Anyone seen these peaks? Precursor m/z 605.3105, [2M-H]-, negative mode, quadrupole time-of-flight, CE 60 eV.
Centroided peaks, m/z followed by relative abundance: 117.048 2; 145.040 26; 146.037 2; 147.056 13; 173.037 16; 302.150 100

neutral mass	303.1583
formula	C16H21N3O3
name	2-(2-oxo-2,3-dihydro-1H-1,3-benzodiazol-1-yl)-N-[(1r,4r)-4-(hydroxymethyl)cyclohexyl]acetamide
smiles	O=C(Cn1c(=O)[nH]c2ccccc21)NC1CCC(CO)CC1
